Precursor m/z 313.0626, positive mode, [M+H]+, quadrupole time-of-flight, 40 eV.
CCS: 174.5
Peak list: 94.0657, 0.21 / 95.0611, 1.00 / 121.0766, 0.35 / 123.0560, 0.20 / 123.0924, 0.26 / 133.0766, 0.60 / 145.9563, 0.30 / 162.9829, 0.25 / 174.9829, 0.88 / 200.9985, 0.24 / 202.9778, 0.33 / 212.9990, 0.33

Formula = C13H14Cl2N4O
Name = 3,5-dichloro-N-[(2R,3S)-2-(1-methyl-1H-pyrazol-4-yl)oxolan-3-yl]pyridin-2-amine
Smiles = Cn1cc(C2OCCC2Nc2ncc(Cl)cc2Cl)cn1
